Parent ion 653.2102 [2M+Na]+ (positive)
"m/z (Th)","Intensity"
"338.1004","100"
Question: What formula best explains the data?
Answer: C17H17NO5
Question: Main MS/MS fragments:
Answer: 338.1004 C17H17NNaO5+
Question: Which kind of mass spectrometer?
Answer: Bruker timsTOF Pro 2
Question: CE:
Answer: 20 eV
Question: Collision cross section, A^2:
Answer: 261.1
